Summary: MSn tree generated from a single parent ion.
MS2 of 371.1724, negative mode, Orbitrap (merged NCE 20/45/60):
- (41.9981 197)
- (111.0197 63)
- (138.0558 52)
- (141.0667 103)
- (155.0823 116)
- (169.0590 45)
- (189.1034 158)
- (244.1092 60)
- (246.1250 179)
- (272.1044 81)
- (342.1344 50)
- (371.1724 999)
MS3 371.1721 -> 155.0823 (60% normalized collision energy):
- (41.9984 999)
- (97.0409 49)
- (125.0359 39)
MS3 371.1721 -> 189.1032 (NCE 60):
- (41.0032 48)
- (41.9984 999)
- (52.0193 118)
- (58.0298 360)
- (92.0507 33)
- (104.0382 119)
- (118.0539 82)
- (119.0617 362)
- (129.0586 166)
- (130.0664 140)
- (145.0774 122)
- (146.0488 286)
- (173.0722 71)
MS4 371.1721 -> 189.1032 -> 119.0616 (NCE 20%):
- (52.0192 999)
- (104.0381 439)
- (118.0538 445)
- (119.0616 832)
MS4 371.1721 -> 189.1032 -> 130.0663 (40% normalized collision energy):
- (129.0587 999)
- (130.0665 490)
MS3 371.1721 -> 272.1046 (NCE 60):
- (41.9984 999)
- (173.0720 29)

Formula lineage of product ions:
C19H23N4O4- -(C12H12N2O2)-> C7H11N2O2-
C19H23N4O4- -(C8H10N2O3)-> C11H13N2O- -(C4H6O)-> C7H7N2-
C19H23N4O4- -(C8H10N2O3)-> C11H13N2O- -(C2H5NO)-> C9H8N-
C19H23N4O4- -(C5H9NO)-> C14H14N3O3-
ADDUCT	[M-H]-
FORMULA	C19H24N4O4
SMILES	CCC1(C)NC(=O)N(CC(=O)Nc2ccc3c(c2)CCCN3C(C)=O)C1=O
